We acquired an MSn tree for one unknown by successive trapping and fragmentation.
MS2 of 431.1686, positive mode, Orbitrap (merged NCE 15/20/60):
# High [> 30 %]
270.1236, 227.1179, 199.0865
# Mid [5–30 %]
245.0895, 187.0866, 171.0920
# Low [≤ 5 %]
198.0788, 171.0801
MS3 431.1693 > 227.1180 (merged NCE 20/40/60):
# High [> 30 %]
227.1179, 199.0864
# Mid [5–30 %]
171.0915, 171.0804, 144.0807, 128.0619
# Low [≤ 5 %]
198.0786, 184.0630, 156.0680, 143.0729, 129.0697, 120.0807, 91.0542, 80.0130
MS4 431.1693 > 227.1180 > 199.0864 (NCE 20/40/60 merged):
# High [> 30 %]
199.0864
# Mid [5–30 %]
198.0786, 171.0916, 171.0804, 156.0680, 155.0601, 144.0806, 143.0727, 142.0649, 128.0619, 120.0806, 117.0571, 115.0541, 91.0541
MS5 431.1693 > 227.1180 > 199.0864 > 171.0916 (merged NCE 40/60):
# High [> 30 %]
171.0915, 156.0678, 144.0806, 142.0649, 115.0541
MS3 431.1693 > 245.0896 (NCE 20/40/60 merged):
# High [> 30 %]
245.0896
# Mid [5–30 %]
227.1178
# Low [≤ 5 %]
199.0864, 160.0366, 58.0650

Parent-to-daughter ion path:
C22H22F3N4O2+ -(C8H7F3N2O)-> C14H15N2O+ -(C2H4)-> C12H11N2O+ -(CO)-> C11H11N2+
C22H22F3N4O2+ -(C11H10N2O)-> C11H12F3N2O+
Q: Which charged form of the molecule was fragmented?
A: [M+H]+
Q: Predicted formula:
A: C22H21F3N4O2
Q: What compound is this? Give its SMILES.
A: Cc1ccc(-c2ccc(=O)n(CCCNC(=O)Nc3cccc(C(F)(F)F)c3)n2)cc1
